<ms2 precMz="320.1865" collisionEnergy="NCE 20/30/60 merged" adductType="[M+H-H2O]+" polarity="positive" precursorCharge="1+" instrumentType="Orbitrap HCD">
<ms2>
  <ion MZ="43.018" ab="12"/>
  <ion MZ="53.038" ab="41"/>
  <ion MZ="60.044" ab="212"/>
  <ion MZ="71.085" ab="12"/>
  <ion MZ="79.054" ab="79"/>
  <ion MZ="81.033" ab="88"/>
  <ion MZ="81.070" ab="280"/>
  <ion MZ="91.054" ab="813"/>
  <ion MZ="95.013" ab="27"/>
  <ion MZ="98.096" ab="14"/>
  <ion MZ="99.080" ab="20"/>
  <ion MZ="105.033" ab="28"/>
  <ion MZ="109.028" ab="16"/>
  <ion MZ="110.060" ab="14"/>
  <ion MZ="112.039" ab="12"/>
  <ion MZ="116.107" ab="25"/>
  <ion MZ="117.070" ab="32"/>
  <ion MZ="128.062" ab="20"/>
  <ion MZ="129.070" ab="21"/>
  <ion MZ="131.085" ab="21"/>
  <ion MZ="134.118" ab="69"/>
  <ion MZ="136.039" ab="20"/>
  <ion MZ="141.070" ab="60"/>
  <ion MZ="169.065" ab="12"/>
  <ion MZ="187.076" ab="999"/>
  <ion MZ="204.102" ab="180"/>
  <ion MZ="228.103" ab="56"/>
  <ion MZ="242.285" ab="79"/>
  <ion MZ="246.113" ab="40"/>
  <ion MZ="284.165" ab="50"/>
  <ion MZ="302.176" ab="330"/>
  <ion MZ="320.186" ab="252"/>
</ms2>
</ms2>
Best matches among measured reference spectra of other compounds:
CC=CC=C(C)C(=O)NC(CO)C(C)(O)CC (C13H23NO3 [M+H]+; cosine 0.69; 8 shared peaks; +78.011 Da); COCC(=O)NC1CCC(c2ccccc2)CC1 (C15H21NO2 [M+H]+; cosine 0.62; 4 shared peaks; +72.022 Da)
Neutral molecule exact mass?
337.1889
Give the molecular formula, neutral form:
C18H27NO5
Write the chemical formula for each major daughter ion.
302.176 C18H24NO3+, 187.076 C12H11O2+, 91.054 C7H7+
Diagnostic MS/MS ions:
91.054 = benzyl/tropylium
Which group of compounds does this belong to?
Benzenoids / Benzene and substituted derivatives
Substructures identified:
amide, ketone, alcohol, benzene ring
Proposed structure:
CC(C)(O)CC(CO)NC(=O)CC(O)CC(=O)Cc1ccccc1
